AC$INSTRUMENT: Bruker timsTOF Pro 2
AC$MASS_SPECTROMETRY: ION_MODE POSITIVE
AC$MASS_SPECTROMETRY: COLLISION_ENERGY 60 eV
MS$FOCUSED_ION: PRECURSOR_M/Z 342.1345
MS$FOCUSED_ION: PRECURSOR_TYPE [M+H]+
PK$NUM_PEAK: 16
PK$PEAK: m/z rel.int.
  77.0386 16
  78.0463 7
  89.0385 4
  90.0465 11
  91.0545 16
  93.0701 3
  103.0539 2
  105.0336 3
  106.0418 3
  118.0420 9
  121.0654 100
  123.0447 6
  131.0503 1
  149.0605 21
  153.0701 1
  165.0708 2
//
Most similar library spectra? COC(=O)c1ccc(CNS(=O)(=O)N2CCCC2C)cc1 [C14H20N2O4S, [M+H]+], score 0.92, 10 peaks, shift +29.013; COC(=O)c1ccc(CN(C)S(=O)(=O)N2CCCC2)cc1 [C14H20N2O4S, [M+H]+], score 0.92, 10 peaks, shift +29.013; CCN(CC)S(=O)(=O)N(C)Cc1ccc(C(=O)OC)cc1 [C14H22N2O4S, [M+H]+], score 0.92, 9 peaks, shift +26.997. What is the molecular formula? C19H19NO5. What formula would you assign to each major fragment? 149.0605 C9H9O2+; 121.0654 C8H9O+; 77.0386 C6H5+. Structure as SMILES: COC(=O)c1ccc(CNC(=O)Cc2ccc3c(c2)OCCO3)cc1. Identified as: methyl 4-{[2-(2,3-dihydro-1,4-benzodioxin-6-yl)acetamido]methyl}benzoate.
